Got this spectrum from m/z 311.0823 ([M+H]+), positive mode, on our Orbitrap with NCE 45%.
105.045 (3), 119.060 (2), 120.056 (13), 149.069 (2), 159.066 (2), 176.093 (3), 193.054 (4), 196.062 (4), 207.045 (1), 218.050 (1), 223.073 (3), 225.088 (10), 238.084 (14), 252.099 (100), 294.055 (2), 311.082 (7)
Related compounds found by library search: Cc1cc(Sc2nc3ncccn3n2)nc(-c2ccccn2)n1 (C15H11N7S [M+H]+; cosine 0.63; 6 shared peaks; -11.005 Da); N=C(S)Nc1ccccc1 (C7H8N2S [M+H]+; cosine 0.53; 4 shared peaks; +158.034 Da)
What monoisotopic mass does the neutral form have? 310.0749
Formula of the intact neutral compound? C13H10N8S
Write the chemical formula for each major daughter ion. 193.054 C8H9N4S+
Write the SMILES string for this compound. Cn1c(Sc2ncc(C#N)c(N)n2)nnc1-c1ccncc1
